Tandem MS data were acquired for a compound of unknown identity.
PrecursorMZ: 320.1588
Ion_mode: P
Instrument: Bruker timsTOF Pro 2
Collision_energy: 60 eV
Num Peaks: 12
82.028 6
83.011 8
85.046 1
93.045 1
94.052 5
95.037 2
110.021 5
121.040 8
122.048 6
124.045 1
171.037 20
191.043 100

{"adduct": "[M+H]+", "neutral_mass": "319.1508", "precursor_ion": "C14H21F3N3O2+", "fragments": "191.043 C7H6F3N2O+; 171.037 C7H5F2N2O+; 83.011 C2H2F3+", "formula": "C14H20F3N3O2", "rdbe": "5", "groups": "amide; methoxy; pyrazole; trifluoromethyl", "smiles": "COC1(C(C)NC(=O)c2cn(CC(F)(F)F)nc2C)CCC1"}
